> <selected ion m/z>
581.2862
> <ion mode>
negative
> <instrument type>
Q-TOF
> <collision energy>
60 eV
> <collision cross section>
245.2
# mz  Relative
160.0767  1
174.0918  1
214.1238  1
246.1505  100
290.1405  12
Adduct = [2M-H]-
Formula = C16H21NO4
Smiles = O(C)C1C(C)C(NC(=O)c2cccc(C(=O)O)c2)C1(C)C
